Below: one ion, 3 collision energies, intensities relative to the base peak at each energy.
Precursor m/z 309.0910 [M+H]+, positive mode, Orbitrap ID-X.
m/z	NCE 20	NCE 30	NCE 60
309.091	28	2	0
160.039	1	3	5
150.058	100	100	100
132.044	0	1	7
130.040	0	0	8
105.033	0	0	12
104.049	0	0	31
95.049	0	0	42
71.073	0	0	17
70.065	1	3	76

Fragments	150.058 C5H12NO2S+; 104.049 C7H6N+; 95.049 C6H7O+; 71.073 C4H9N+; 70.065 C4H8N+
Formula	C14H16N2O4S
Smiles	CS(=O)(=O)C1CCN(C(=O)Cc2noc3ccccc23)C1
